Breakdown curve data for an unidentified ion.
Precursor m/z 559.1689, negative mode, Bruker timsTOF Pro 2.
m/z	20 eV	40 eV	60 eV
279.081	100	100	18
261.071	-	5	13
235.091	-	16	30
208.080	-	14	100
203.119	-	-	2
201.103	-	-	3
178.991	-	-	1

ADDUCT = [2M-H]-
FRAGMENTS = 261.071 C13H13N2O2S-; 235.091 C12H15N2OS-; 208.080 C11H14NOS-
FORMULA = C13H16N2O3S
SMILES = O=C(O)C1CC2CCCCC2N1C(=O)c1cscn1
